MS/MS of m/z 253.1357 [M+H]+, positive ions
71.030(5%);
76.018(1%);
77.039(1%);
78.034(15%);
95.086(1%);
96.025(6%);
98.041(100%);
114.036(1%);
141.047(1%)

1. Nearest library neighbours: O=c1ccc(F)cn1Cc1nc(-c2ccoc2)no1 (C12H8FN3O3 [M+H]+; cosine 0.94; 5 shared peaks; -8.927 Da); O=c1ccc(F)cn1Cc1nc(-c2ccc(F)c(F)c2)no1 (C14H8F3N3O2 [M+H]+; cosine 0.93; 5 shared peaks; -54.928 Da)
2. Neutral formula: C13H17FN2O2
3. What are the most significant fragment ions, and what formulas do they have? 98.041 C5H5FN+; 96.025 C5H3FN+; 78.034 C5H4N+
4. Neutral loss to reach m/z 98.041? C8H13NO2
5. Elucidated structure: N(C(=O)c1ccncc1F)C1CCC(CO)CC1
6. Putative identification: 3-fluoro-N-[(1s,4s)-4-(hydroxymethyl)cyclohexyl]pyridine-4-carboxamide
7. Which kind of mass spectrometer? Bruker timsTOF Pro 2
8. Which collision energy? 60 eV
